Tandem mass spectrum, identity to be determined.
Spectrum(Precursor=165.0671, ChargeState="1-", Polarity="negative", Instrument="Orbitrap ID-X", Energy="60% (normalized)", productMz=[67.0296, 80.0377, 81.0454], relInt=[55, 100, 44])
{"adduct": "[M-H]-", "neutral_mass": "166.0742", "precursor_ion": "C8H9N2O2-", "formula": "C8H10N2O2", "groups": "carboxylic acid, imidazole", "smiles": "O=C(O)C1CCn2cncc2C1"}
